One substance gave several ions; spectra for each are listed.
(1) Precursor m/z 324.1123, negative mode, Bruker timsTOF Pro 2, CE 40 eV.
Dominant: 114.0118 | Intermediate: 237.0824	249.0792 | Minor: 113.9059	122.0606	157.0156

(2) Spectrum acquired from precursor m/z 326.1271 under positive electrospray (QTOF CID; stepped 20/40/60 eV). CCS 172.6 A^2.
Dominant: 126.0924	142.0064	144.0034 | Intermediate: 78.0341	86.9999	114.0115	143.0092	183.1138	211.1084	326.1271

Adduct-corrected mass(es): 325.1196 from 324.1123 as [M-H]-; 325.1198 from 326.1271 as [M+H]+.
Question: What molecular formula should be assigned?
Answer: C15H20ClN3O3
Question: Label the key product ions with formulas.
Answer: from the [M+H]+ precursor, 211.1084 C10H15N2O3+; 183.1138 C9H15N2O2+; 142.0064 C6H5ClNO+; 126.0924 C7H12NO+; 114.0115 C5H5ClN+
Question: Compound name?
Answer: (3aR,7aR)-2-(4-chloro-1-methyl-1H-pyrrole-2-carbonyl)-N-methyl-octahydropyrano[3,4-c]pyrrole-7a-carboxamide
Question: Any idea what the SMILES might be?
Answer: CNC(=O)C12CCOCC1CN(C(=O)c1cc(Cl)cn1C)C2
